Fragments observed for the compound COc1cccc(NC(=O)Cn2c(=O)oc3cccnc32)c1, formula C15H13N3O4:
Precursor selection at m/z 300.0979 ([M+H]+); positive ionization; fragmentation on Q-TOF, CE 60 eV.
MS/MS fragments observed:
m=78.034 h=100 / m=77.039 h=100 / m=93.058 h=71 / m=104.050 h=52 /
m=136.076 h=43 / m=121.052 h=29 / m=108.057 h=26 / m=109.065 h=26 /
m=94.042 h=21 / m=120.044 h=19 / m=92.026 h=15 / m=94.029 h=14
